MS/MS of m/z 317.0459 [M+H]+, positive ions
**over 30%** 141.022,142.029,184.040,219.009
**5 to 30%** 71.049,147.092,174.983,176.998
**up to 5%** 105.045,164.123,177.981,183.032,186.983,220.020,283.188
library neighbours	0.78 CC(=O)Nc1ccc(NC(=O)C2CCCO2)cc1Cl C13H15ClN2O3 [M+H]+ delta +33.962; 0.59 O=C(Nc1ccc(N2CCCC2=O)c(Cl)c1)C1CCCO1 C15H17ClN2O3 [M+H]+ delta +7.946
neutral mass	316.0381
formula	C13H14Cl2N2O3
groups	amide, benzene ring, aryl chloride
smiles	CC(=O)Nc1cc(Cl)c(NC(=O)C2CCCO2)c(Cl)c1
instrument	Bruker timsTOF Pro 2
collision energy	40 eV
ccs	169.0
